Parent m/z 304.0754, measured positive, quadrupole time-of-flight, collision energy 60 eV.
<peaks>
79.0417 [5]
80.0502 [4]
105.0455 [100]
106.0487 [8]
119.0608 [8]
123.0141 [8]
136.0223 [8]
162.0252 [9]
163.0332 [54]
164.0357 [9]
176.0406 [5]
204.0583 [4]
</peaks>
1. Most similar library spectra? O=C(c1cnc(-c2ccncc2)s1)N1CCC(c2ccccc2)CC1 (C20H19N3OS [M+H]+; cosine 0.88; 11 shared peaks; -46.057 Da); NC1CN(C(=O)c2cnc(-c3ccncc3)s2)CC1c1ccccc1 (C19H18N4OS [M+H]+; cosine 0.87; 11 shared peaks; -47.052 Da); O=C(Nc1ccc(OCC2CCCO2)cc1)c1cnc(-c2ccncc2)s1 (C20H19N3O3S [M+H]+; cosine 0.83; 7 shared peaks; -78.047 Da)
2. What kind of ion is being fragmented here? [M+H]+
3. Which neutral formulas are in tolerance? C14H13N3O3S (+1.2 ppm), C9H16F3N3OS2 (-1.9 ppm), C11H17ClF3NOS (+3.2 ppm), C8H16Cl2FN5O2 (+5.3 ppm); 53 CHNOPSFCl formulas within 10 ppm
4. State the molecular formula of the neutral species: C14H13N3O3S
5. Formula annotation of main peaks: 204.0583 C10H10N3S+, 163.0332 C8H7N2S+, 162.0252 C8H6N2S+, 80.0502 C5H6N+, 79.0417 C5H5N+
6. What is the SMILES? c1(-c2ccncc2)ncc(C(=O)N2CCCC2C(=O)O)s1
